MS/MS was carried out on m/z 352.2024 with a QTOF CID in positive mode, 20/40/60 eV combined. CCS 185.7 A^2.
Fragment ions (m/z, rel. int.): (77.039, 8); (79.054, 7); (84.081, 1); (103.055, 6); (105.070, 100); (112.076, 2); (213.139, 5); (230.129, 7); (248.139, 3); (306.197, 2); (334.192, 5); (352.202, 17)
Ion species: [M+H]+
Anyone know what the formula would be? C21H25N3O2
Give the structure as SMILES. Cc1ccccc1CN(Cc1ccccn1)C(=O)C1CCCCC(=O)N1
